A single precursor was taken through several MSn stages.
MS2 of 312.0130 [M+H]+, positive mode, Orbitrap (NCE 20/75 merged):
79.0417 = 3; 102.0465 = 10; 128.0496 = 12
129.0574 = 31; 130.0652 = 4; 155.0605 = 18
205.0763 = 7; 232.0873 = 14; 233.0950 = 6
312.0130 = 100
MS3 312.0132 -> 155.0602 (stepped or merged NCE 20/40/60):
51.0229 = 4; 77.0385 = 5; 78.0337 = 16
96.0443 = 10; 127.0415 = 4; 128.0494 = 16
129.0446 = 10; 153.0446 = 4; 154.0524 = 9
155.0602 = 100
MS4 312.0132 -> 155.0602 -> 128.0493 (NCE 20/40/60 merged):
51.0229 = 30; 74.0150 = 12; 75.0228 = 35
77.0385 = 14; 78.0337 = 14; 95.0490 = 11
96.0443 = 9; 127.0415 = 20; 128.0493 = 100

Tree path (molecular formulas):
C15H11BrN3+ -(C5H4BrN)-> C10H7N2+ -(CHN)-> C9H6N+
Give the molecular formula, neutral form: C15H10BrN3
Which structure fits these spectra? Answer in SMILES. Brc1cc(-c2ccccn2)nc(-c2ccccn2)c1
Common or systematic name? 4'-Bromo-2,2':6',2''-terpyridine
